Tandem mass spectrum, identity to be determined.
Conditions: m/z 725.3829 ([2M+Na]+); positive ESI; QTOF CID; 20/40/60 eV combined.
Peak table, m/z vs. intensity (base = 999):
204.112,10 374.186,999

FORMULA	C21H25N3O2
SMILES	CC(C)C(NC(=O)C1CC12CCc1ccccc12)c1nc(C2CC2)no1
